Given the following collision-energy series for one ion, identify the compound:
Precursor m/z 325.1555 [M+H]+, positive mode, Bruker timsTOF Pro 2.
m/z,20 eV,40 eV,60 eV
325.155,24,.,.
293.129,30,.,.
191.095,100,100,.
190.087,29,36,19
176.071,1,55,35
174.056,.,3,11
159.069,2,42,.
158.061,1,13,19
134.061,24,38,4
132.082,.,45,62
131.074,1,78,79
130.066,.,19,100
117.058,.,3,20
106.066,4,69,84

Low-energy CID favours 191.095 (C11H13NO2+), whereas high-energy CID favours 130.066 (C9H8N+).
{"fragments": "293.129 C18H17N2O2+; 191.095 C11H13NO2+; 190.087 C11H12NO2+; 176.071 C10H10NO2+; 174.056 C10H8NO2+; 159.069 C10H9NO+; 158.061 C10H8NO+; 134.061 C8H8NO+", "formula": "C19H20N2O3", "smiles": "COC(=O)c1cccc2c1CCCN2Cc1ccc(C(N)=O)cc1"}
